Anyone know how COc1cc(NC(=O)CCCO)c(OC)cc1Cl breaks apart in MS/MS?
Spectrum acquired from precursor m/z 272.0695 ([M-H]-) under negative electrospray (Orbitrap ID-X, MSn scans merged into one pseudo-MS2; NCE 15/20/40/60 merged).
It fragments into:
         m/z  intensidade   atribuição
--------------------------------------
     171.009        1.000
     155.986        0.922
     186.032        0.639   C8H9ClNO2-
      64.019        0.129       C4H2N-
     272.069        0.124 C12H15ClNO4-
     182.972        0.045
     120.009        0.032
      85.029        0.025      C4H5O2-
